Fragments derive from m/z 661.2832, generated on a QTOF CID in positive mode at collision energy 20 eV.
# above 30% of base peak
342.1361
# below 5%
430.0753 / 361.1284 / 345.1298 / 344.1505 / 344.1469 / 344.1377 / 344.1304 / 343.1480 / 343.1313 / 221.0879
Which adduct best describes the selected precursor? [2M+Na]+. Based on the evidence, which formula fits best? C15H21N5OS.
